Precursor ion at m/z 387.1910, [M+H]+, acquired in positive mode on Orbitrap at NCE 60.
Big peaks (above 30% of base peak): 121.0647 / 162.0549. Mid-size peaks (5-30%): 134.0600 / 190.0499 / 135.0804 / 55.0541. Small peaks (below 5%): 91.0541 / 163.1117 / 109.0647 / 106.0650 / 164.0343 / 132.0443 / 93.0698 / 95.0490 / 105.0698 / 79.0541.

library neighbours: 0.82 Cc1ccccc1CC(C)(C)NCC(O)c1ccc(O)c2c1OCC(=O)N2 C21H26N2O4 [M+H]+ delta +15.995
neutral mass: 386.1842
formula: C21H26N2O5
diagnostic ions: 121.0647 = methoxybenzyl, 91.0541 = benzyl/tropylium
class: Benzoxazines / Benzoxazinones
smiles: COc1ccc(CC(C)(C)NCC(O)c2cc(O)cc3c2OCC(=O)N3)cc1
name: Olodaterol
